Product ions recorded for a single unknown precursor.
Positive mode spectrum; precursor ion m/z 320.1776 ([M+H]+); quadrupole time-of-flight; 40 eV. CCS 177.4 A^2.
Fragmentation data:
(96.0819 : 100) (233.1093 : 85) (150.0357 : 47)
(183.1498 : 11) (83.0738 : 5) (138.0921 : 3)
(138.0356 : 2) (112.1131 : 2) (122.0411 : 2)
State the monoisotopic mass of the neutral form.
319.1696
Proposed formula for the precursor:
C17H23FN3O2+
Which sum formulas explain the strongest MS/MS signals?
233.1093 C13H14FN2O+, 183.1498 C10H19N2O+, 150.0357 C8H5FNO+, 96.0819 C6H10N+, 83.0738 C5H9N+
m/z 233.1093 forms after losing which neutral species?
C4H9NO
State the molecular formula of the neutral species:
C17H22FN3O2
Groups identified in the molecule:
amide; tertiary amine; benzene ring; piperidine; aryl fluoride
Which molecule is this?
N-ethyl-2-{1-[(5-fluoro-1,3-benzoxazol-2-yl)methyl]piperidin-2-yl}acetamide
Structure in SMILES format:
CCNC(=O)CC1CCCCN1Cc1nc2cc(F)ccc2o1
